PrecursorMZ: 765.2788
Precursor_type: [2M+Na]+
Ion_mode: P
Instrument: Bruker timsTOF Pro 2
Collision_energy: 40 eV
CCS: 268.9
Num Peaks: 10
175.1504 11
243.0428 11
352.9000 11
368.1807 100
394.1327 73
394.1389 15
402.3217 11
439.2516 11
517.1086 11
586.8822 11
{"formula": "C17H20F3N3O3", "smiles": "COCC1(C)CCN(C(=O)c2ccc3c(c2)[nH]c(=O)n3CC(F)(F)F)C1"}
